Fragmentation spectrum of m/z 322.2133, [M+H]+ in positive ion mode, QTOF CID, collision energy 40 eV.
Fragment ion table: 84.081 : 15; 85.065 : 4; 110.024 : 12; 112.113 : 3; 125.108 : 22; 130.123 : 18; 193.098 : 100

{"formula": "C17H27N3O3", "smiles": "CCN(CC1CCCO1)C(=O)c1c(C)nc(C(C)(C)C)[nH]c1=O"}
